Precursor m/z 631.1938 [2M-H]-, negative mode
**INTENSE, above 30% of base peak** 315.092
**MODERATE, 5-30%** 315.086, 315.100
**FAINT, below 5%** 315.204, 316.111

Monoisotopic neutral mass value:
316.0994
Elemental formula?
C15H16N4O2S
Instrument:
Bruker timsTOF Pro 2
Energy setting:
20 eV
CCS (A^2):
245.4
